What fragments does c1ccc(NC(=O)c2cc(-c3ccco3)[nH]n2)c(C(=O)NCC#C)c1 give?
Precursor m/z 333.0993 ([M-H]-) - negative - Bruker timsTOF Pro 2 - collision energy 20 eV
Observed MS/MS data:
≤ 5 %	171.0564
5–30 %	133.0401; 196.0878; 199.0511; 214.0614; 333.0993
> 30 %	173.0720; 315.0889
